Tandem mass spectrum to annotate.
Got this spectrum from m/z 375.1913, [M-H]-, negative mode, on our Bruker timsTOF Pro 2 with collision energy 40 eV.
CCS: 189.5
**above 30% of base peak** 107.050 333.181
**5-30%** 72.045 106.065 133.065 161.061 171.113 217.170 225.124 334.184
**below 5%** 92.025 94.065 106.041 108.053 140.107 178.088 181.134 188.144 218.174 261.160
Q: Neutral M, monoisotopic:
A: 376.1998
Q: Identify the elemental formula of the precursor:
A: C20H27N2O5-
Q: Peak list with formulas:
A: 333.181 C18H25N2O4-; 161.061 C10H9O2-; 107.050 C7H7O-
Q: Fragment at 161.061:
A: C10H9O2-
Q: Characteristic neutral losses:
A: C2H2O (ketene) to 333.181
Q: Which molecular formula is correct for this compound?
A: C20H28N2O5
Q: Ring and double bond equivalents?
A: 8
Q: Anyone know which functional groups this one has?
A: carboxylic acid; amide; benzene ring
Q: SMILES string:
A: CC(=O)N(CC(=O)O)C1CCCN(C(=O)C(C)Oc2cccc(C)c2)CC1
